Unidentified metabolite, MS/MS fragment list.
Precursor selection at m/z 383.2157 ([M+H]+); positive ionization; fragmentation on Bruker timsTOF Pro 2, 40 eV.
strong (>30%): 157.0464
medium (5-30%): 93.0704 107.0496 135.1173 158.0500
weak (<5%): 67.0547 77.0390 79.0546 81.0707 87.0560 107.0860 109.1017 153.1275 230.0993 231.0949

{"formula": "C20H28F2N2O3", "smiles": "CN(Cc1ccc(OC(F)F)cc1)C(=O)NC1CCOC2(CCCCC2)C1"}
